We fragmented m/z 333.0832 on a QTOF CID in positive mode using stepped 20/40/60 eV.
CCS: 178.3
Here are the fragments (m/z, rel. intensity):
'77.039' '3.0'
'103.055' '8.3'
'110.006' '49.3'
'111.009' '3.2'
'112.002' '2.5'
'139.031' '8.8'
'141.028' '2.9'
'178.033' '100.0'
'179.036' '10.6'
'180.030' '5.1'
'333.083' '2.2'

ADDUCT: [M+H]+
NEUTRAL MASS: 332.0750
FORMULA: C17H17ClN2OS
GROUPS: secondary amine; benzene ring; thiophene; aryl chloride
SMILES: Cc1oc(-c2cccs2)nc1CNC(C)c1ccccc1Cl
